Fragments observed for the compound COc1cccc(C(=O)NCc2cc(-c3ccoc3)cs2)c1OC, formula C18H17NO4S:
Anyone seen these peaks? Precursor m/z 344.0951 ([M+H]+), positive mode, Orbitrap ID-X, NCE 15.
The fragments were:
# ProductMz RA
165.0542 1.00
163.0207 0.47
194.0808 0.11
344.0948 0.10
